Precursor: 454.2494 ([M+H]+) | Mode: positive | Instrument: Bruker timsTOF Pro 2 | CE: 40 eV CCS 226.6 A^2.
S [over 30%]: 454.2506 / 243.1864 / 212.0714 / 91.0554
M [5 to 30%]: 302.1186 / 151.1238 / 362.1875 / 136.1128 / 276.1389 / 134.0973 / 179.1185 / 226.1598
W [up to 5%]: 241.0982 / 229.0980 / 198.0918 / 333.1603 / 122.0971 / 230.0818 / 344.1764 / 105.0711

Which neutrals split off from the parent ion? C7H8 (toluene) to 362.1875
Chemical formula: C29H31N3O2
Canonical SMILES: Cc1[nH]c(=O)c(C(=O)N2CC3CCC2C2CN(Cc4ccccc4)CC32)cc1-c1ccccc1
Which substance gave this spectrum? 3-{4-benzyl-4,8-diazatricyclo[5.2.2.0,2,6]undecane-8-carbonyl}-6-methyl-5-phenyl-1,2-dihydropyridin-2-one
